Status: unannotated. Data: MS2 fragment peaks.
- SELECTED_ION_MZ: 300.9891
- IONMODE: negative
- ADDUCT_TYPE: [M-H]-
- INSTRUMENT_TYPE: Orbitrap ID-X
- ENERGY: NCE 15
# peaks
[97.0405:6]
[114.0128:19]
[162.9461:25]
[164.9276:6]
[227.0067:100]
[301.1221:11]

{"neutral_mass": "301.9966", "precursor_ion": "C9H9N4O2S3-", "fragments": "227.0067 C7H7N4OS2-, 162.9461 C3H3N2S3-, 97.0405 C4H5N2O-", "formula": "C9H10N4O2S3", "rdbe": "7", "groups": "amide, thioether", "smiles": "CSc1nsc(SCC(=O)Nc2cc(C)on2)n1"}
